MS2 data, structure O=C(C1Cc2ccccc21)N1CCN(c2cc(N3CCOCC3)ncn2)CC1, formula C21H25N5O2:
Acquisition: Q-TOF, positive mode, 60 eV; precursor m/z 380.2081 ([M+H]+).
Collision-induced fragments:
103.0546, 66
131.0495, 100
136.0824, 18
149.0829, 36
163.0980, 22
193.1086, 25
207.1244, 28
233.1400, 19
